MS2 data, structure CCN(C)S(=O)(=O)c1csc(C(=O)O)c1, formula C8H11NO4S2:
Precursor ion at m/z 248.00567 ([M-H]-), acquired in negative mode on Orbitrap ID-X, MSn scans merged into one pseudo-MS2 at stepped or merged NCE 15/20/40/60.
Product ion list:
          ProductMz  relative abundance
           56.98019                  11
           63.96221                  30
           64.97002                  22
           80.98022                  13
           81.98812                  13
           82.99583                  92
           91.98098                   8
          122.02797                   5
          146.95767                 100
          175.98417                  20
          204.01506                  92
          248.00487                   5
